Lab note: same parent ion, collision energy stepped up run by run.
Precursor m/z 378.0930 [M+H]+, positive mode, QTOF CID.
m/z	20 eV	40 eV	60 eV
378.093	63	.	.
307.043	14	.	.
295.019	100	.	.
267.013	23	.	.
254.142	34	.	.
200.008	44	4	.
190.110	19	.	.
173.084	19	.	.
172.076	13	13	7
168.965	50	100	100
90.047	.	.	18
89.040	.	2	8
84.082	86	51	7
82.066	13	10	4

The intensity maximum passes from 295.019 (C11H12BrN4O+) at low energy to 168.965 (C7H6Br+) at high energy.
Annotated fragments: 295.019 C11H12BrN4O+; 254.142 C14H16N5+; 200.008 C8H11BrN+; 190.110 C9H12N5+; 173.084 C9H9N4+; 168.965 C7H6Br+; 90.047 C7H6+; 84.082 C5H10N+. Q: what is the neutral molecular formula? C16H20BrN5O. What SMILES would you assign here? CN(Cc1ccccc1Br)C(=O)c1cn(C2CCNCC2)nn1.
